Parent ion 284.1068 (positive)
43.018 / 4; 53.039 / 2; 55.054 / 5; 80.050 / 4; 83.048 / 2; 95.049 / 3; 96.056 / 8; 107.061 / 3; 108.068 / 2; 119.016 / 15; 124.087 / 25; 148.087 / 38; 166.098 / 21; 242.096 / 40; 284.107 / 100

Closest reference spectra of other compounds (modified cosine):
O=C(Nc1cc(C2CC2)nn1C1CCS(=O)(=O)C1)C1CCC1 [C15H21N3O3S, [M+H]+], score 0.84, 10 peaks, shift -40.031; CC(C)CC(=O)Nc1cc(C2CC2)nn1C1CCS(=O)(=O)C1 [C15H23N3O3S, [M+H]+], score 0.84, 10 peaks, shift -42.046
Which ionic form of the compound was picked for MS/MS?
[M+H]+
Which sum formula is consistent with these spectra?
C12H17N3O3S
Interpreted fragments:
242.096 C10H16N3O2S+; 148.087 C8H10N3+; 124.087 C6H10N3+
Which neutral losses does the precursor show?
C2H2O (ketene) to 242.096
rdbe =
6
Structure, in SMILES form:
C1C(n2nc(C3CC3)cc2NC(C)=O)CCS1(=O)=O
MS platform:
Orbitrap ID-X, MSn scans merged into one pseudo-MS2
Collision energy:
NCE 15/20/30/40/60 merged
